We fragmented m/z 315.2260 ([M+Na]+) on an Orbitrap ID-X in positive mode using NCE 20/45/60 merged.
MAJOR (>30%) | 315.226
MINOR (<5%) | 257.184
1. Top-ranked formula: C14H32N2O4
2. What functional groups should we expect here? alcohol; tertiary amine
3. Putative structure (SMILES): CC(O)CN(CCN(CC(C)O)CC(C)O)CC(C)O
